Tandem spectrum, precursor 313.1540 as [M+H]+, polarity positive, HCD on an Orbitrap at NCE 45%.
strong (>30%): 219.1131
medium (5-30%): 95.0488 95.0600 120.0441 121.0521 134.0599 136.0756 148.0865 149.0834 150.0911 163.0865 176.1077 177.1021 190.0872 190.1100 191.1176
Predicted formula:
C18H20N2O3
Give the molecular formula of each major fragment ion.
150.0911 C9H12NO+, 149.0834 C9H11NO+, 136.0756 C8H10NO+, 134.0599 C8H8NO+, 95.0600 C5H7N2+
Substructures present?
amide; benzene ring; pyridine
2D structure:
Cc1ccc(NC(=O)c2cccnc2OC2CCOC2)cc1C
